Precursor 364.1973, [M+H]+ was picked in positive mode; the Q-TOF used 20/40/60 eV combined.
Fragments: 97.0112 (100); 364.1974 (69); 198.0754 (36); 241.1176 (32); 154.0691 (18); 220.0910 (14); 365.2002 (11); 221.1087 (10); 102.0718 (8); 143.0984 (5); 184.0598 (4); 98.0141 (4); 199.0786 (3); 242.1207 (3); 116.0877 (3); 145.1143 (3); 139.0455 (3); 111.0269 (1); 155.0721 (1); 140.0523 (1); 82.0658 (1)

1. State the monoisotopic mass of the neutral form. 363.1893
2. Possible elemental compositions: C15H27F2N5OS (-1.1 ppm), C18H26FN5S (+2.0 ppm), C12H28F3N5O2S (-4.3 ppm), C15H30N3O5P (-6.3 ppm); 37 CHNOPSFCl formulas within 10 ppm
3. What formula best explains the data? C18H26FN5S
4. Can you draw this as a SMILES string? CN(Cc1nnc(C2CC2)n1C)CC1CC(F)CN1Cc1cccs1
